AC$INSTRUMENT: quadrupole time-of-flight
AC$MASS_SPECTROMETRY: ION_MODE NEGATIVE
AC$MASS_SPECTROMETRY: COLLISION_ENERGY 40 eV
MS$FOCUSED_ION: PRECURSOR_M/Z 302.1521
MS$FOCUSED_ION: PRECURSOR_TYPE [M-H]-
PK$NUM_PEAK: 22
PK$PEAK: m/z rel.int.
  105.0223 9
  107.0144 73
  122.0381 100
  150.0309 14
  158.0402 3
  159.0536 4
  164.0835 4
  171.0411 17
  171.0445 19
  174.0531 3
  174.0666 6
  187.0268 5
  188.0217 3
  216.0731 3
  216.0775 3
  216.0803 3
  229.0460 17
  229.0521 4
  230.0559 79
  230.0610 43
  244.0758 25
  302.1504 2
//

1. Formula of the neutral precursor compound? C16H21N3O3
2. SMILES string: COc1cc(C(=O)Nc2cnn(C)c2)ccc1OCC(C)C
3. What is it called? 3-methoxy-N-(1-methyl-1H-pyrazol-4-yl)-4-(2-methylpropoxy)benzamide
